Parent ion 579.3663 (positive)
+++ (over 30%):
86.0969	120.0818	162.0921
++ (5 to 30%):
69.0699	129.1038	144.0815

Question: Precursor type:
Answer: [2M+H]+
Question: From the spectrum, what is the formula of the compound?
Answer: C16H23N3O2
Question: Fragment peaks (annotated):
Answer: 162.0921 C10H12NO+; 144.0815 C10H10N+; 129.1038 C6H13N2O+; 120.0818 C8H10N+; 86.0969 C5H12N+; 69.0699 C5H9+
Question: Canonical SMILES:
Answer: CC(=O)Nc1cccc(C(C)NC(=O)NCC2CCC2)c1
Question: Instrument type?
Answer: Bruker timsTOF Pro 2
Question: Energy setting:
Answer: 60 eV
Question: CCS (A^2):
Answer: 239.1
